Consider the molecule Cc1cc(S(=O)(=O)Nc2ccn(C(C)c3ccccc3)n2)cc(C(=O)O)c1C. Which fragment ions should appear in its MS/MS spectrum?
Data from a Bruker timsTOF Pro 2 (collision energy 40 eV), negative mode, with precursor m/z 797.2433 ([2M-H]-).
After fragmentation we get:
184.043	14	C8H10NO2S-
398.118	100	C20H20N3O4S-
